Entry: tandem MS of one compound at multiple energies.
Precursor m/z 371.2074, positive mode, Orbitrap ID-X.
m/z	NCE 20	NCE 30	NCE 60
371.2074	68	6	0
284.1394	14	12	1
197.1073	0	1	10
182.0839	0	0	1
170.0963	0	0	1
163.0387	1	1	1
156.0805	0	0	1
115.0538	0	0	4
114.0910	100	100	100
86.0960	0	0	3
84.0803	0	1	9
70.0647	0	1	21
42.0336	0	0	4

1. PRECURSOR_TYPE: [M+H]+
2. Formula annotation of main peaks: 284.1394 C16H18N3O2+; 114.0910 C6H12NO+; 70.0647 C4H8N+
3. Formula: C20H26N4O3
4. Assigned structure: Cn1cc(C2CN(C(=O)OCCN3CCOCC3)Cc3ccccc32)cn1
